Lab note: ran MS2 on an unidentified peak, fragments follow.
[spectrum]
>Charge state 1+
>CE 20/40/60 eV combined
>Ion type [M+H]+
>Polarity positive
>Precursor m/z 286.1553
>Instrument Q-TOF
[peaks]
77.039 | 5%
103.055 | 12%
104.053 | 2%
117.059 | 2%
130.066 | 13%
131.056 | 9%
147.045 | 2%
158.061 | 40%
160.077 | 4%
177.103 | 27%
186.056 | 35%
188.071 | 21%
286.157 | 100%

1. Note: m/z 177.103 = C10H13N2O+
2. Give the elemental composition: C16H19N3O2
3. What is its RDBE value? 9
4. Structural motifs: amide, tertiary amine, pyridine, piperazine, furan
5. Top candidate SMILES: Cc1nc(-c2ccco2)ccc1C(=O)N1CCN(C)CC1
